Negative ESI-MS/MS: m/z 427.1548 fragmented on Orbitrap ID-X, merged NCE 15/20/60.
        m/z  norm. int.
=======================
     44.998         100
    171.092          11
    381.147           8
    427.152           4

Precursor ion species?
[M+HCOO]-
So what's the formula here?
C21H23ClN4O
Give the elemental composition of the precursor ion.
C22H24ClN4O3-
Determine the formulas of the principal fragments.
381.147 C21H22ClN4O-
Key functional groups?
urea, benzene ring, pyrazole, aryl chloride
Tentative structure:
Cc1nn(CCNC(=O)NCc2ccc(Cl)cc2)c(C)c1-c1ccccc1
